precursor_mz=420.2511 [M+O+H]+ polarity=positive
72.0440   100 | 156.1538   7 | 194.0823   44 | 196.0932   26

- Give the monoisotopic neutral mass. 403.2471
- Formula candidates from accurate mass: C23H29N7 (+1.2 ppm), C14H35ClFN7O3 (+3.8 ppm), C22H33N3O4 (+4.5 ppm), C23H34FN3S (+7.8 ppm); 43 CHNOPSFCl formulas within 10 ppm
- Based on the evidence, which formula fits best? C22H33N3O4
- Which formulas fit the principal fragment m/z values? 194.0823 C10H12NO3+; 72.0440 C3H6NO+
- Report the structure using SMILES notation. N(CC1(N2CCOCC2)CCCCC1)C(=O)CN1CCOc2ccc(OC)cc21
- Instrument: Bruker timsTOF Pro 2
- CE: 40 eV
- CCS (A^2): 202.4
